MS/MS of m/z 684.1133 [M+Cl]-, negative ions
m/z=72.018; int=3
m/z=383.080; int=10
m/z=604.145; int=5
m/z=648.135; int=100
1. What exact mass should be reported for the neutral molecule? 649.1443
2. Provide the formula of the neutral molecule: C31H25F2N5O7S
3. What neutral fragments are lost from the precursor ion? ClH (hydrogen chloride) to 648.135
4. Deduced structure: COc1ncc(-c2ccc3c(Nc4cc(Oc5cc(F)cc(F)c5)cc(C(=O)O)c4)c(S(=O)(=O)NC4CC4)cnc3c2)c(OC)n1
5. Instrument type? Orbitrap ID-X
6. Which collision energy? NCE 20
